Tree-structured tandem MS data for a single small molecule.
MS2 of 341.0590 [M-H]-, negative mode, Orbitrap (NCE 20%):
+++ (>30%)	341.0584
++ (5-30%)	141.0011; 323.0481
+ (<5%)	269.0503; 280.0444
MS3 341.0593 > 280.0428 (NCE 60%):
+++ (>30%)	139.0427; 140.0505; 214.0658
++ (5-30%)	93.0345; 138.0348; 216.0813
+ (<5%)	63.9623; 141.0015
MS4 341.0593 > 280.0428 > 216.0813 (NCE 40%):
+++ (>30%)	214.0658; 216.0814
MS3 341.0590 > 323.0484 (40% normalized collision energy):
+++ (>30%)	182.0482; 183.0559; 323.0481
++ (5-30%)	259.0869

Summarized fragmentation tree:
C17H13N2O4S- -(CH3NO2)-> C16H10NO2S-
C17H13N2O4S- -(H2O)-> C17H11N2O3S-
1. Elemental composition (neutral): C17H14N2O4S
2. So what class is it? Benzene and substituted derivatives / Sulfanilides
3. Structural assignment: O=C(C=CC#Cc1cccc(NS(=O)(=O)c2ccccc2)c1)NO
4. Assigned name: oxamflatin
